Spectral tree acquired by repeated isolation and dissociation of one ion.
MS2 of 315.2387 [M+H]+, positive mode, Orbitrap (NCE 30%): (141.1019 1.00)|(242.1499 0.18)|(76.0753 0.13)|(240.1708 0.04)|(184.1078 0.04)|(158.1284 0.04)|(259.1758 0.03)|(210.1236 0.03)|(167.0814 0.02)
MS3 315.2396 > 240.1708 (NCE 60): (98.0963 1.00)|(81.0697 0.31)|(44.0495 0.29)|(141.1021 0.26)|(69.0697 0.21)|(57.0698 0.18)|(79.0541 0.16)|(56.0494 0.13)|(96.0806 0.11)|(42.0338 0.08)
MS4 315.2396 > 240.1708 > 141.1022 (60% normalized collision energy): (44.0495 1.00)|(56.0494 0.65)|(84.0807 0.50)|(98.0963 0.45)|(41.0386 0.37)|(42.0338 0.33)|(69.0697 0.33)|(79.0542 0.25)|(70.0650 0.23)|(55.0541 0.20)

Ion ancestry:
C15H31N4O3+ -(C3H9NO)-> C12H22N3O2+ -(C5H9NO)-> C7H13N2O+
Q: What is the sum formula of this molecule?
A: C15H30N4O3
Q: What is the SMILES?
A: COCCNC(=O)NCC1CCN(C(=O)NC(C)(C)C)CC1
